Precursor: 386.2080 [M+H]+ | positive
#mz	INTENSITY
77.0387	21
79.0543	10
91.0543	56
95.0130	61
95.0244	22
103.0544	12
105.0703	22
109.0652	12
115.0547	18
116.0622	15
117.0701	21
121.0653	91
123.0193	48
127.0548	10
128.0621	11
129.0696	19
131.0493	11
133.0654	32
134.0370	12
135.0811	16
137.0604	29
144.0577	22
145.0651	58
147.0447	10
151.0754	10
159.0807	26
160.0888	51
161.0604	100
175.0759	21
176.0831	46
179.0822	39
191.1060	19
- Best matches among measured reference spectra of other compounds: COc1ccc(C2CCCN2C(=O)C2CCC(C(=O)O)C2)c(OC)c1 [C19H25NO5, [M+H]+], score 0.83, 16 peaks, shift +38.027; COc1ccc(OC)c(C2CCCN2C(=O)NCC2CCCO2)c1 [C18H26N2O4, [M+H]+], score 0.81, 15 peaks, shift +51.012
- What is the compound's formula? C21H27N3O4
- Top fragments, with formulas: 179.0822 C9H11N2O2+; 176.0831 C9H10N3O+; 161.0604 C10H9O2+; 160.0888 C9H10N3+; 145.0651 C10H9O+; 123.0193 C5H3N2O2+; 121.0653 C8H9O+; 91.0543 C7H7+
- List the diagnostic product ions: 91.0543 = benzyl/tropylium
- Groups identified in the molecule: amide, methoxy, benzene ring, pyrrolidine
- SMILES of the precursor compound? CCCCn1nc(C(=O)N2CCCC2c2cc(OC)ccc2OC)ccc1=O
- Instrument: Bruker timsTOF Pro 2
- Energy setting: 60 eV
- Collision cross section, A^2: 197.2
